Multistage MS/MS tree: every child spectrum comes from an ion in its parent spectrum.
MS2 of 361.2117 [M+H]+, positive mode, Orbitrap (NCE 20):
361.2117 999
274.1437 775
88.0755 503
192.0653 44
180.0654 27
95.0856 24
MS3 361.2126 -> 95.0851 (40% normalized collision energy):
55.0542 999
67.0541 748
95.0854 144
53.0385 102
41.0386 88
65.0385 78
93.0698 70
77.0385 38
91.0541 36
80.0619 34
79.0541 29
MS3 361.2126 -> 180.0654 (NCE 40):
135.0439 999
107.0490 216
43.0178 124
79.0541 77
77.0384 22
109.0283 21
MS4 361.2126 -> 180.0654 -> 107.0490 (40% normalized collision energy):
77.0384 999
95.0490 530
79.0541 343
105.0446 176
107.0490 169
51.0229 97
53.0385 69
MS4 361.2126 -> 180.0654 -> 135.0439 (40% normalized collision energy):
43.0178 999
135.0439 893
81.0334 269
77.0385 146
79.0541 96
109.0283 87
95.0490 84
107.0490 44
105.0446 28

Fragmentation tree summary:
C20H29N2O4+ -(C13H18N2O4)-> C7H11+
C20H29N2O4+ -(C11H19NO)-> C9H10NO3+ -(C2H3NO2)-> C7H7O+
C20H29N2O4+ -(C11H19NO)-> C9H10NO3+ -(CH3NO)-> C8H7O2+
{"formula": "C20H28N2O4", "smiles": "O=C(NCC1(N2CCOCC2)CCCCC1)C1COc2ccccc2O1"}
